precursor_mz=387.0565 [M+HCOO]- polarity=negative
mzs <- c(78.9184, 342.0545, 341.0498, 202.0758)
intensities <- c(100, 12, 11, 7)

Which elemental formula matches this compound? C14H19BrN2O3. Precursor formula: C15H20BrN2O5-. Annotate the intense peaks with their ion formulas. 341.0498 C14H18BrN2O3-; 202.0758 C11H10N2O2-; 78.9184 Br-. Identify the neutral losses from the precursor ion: CH2O2 (formic acid from the adduct) to 341.0498. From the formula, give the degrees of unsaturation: 6. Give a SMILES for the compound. COc1ccc(C(C)NC(=O)C2CC(O)CN2)cc1Br. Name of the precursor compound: N-[1-(3-bromo-4-methoxyphenyl)ethyl]-4-hydroxypyrrolidine-2-carboxamide. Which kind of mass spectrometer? Bruker timsTOF Pro 2. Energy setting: 40 eV. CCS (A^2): 185.5.
